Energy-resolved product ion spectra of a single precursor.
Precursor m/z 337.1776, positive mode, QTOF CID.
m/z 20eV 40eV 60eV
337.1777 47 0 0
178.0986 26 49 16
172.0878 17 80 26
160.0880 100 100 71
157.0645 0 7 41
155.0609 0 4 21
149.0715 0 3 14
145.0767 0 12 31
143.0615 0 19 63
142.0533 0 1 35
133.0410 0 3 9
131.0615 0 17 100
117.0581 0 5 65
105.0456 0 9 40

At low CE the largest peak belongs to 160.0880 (C9H10N3+); by high CE, 131.0615 (C8H7N2+) is largest.
Precursor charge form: [M+H]+. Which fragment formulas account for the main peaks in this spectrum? 178.0986 C9H12N3O+; 172.0878 C10H10N3+; 160.0880 C9H10N3+; 155.0609 C10H7N2+; 149.0715 C8H9N2O+; 143.0615 C9H7N2+; 142.0533 C9H6N2+; 131.0615 C8H7N2+. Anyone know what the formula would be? C18H20N6O. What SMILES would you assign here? c1c(C(=O)N(C)C)ccnc1NCc1cn(C)nc1-c1cccnc1. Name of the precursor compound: N,N-dimethyl-2-({[1-methyl-3-(pyridin-3-yl)-1H-pyrazol-4-yl]methyl}amino)pyridine-4-carboxamide.
